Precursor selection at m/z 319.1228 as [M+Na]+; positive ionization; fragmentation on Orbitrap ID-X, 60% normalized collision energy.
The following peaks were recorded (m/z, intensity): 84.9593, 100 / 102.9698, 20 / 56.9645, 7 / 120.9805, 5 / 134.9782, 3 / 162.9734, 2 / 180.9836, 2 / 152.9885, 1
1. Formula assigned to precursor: C15H18F2N2NaO2+
2. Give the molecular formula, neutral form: C15H18F2N2O2
3. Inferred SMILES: O=C(CCc1cccc(F)c1F)NC1CCCCNC1=O
